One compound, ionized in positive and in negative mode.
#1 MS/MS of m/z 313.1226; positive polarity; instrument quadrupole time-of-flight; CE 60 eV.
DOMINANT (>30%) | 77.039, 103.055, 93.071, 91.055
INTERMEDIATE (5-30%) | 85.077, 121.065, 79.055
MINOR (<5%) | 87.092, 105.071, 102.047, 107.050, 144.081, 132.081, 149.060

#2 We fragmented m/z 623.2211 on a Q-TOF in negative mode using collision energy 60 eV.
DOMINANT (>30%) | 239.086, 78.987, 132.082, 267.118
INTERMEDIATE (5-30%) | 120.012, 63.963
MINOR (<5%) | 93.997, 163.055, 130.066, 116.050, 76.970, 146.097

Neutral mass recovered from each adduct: 312.1153 from 313.1226 as [M+H]+, 312.1142 from 623.2211 as [2M-H]-.
formula: C14H20N2O4S
fragments: from the [2M-H]- precursor, 239.086 C11H15N2O2S-; 132.082 C9H10N-; 120.012 C3H6NO2S-; 78.987 CH3O2S-; 63.963 O2S-
smiles: Cc1ccccc1C(C(=O)O)N1CCN(S(C)(=O)=O)CC1
